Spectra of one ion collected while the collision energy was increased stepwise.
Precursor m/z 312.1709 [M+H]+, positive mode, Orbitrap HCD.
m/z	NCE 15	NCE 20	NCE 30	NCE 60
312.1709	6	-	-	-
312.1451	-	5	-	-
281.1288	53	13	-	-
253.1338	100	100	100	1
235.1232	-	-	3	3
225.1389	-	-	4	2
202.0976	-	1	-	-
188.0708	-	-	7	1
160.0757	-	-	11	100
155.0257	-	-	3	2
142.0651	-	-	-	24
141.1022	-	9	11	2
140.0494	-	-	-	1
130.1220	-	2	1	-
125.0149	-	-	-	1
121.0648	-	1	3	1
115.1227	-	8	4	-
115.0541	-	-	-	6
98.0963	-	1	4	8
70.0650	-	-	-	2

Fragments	281.1288 C17H17N2O2+; 253.1338 C16H17N2O+; 142.0651 C10H8N+; 141.1022 C7H13N2O+
Formula	C18H21N3O2
Smiles	C1CCCC1(NC(=O)c1cc(C)c2ccccc2n1)C(=O)NC
